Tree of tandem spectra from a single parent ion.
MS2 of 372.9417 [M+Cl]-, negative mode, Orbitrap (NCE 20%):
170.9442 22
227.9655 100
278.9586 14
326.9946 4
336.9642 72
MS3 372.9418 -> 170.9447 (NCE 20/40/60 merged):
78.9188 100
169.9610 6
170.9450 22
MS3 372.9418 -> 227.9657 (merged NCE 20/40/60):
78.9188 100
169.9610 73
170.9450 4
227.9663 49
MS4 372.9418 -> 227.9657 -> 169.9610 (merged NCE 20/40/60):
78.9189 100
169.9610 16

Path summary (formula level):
C13H11BrClN2O2S- -(C7H7ClN2OS)-> C6H4BrO-
C13H11BrClN2O2S- -(C5H4ClNS)-> C8H7BrNO2- -(C2H2O2)-> C6H5BrN-
Question: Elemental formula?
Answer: C13H11BrN2O2S
Question: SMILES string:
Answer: c1(OCC(=O)NN=Cc2cccs2)cccc(Br)c1
Question: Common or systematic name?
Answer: 2-(3-bromophenoxy)-N'-(2-thienylmethylene)acetohydrazide
